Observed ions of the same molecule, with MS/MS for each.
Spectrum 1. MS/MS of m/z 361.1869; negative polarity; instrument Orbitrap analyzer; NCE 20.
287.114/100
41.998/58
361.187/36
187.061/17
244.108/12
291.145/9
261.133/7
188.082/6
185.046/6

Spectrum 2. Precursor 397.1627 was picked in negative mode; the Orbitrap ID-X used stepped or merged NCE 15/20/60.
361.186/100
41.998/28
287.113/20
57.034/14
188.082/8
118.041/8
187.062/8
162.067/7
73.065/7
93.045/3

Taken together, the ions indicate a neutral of 362.1942 from 361.1869 as [M-H]-; 362.1933 from 397.1627 as [M+Cl]-.
Q: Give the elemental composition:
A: C18H26N4O4
Q: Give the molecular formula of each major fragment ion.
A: from the [M-H]- precursor, 291.145 C14H19N4O3-; 287.114 C14H15N4O3-; 41.998 CNO-
Q: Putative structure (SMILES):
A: CC(C)C(=O)Nc1ncccc1C(=O)NC1CN(C(=O)OC(C)(C)C)C1
